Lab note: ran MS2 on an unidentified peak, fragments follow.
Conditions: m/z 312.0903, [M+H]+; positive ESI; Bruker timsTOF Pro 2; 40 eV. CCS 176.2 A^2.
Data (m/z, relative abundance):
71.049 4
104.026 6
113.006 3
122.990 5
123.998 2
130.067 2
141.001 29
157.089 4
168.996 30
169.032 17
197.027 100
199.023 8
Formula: C14H17NO5S
Smiles: CCS(=O)(=O)c1cccc(C(=O)NC2CC(C(=O)O)C2)c1
